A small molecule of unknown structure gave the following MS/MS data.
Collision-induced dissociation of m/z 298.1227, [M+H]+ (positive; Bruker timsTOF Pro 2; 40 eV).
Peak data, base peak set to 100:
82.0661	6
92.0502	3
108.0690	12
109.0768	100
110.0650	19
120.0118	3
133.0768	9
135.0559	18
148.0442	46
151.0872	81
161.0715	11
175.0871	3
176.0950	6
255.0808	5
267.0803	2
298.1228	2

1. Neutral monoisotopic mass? 297.1147
2. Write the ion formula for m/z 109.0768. C6H9N2+
3. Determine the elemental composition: C13H19N3O3S
4. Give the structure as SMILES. Cc1ncccc1NC(=O)CC1CS(=O)(=O)CCN1C
